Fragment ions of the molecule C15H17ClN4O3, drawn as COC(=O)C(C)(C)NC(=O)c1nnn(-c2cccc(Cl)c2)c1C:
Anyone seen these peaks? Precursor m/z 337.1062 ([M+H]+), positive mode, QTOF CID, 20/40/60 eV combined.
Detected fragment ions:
111.000 36
152.027 100
164.027 45
166.028 22
192.022 40
277.086 91
Collision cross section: 181.6
